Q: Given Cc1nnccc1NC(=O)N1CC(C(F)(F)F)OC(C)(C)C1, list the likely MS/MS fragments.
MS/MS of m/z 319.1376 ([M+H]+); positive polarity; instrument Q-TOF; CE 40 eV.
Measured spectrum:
{(74.004 2)  (111.056 6)  (136.051 100)  (138.017 4)  (154.048 2)  (156.027 20)  (168.064 2)}
